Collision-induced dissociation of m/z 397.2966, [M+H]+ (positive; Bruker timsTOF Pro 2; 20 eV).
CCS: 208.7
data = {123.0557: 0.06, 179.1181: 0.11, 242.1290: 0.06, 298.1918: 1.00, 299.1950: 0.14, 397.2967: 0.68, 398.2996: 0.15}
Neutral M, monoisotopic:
396.2889
State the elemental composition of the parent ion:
C24H37N4O+
Interpreted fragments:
298.1918 C18H24N3O+, 242.1290 C14H16N3O+, 179.1181 C10H15N2O+, 123.0557 C6H7N2O+
What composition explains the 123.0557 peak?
C6H7N2O+
Neutral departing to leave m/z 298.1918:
C6H13N
Give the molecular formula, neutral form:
C24H36N4O
How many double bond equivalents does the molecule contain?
9
Which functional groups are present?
amide; tertiary amine; benzene ring; piperidine; pyrazole
Assigned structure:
Cc1nn(C(C)(C)C)c(C)c1C(=O)NCC(c1ccccc1)N1CCC(C)CC1
What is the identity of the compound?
1-tert-butyl-3,5-dimethyl-N-[2-(4-methylpiperidin-1-yl)-2-phenylethyl]-1H-pyrazole-4-carboxamide
